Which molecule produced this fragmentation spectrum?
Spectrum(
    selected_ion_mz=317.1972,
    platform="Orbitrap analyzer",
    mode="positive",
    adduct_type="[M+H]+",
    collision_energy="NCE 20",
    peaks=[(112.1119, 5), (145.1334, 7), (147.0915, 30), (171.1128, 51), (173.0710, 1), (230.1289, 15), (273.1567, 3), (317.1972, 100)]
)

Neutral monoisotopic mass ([M+H]+): 317.1972 - 1.0073 = 316.1899 Da
Q: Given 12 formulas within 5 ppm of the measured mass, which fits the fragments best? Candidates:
C17H24N4O2 0.0 ppm, 97%
C8H26FN8O2P -0.4 ppm, 51%
C10H24N10S -2.2 ppm, 31%
C14H25FN4O3 -3.6 ppm, 56%
C10H21FN10O +4.9 ppm, 50%
Chosen: C17H24N4O2. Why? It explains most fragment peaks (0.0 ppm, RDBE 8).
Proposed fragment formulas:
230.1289 C13H16N3O+, loss of morpholine (C4H9NO)
171.1128 C8H15N2O2+, loss of C9H10N2
147.0915 C9H11N2+, loss of C8H14N2O2
145.1334 C7H17N2O+, loss of C10H8N2O
112.1119 C7H14N+, loss of C10H11N3O2
With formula C17H24N4O2, the structure that explains the spectrum is C1CN(CCCNC(=O)Nc2cn(C)c3ccccc23)CCO1.
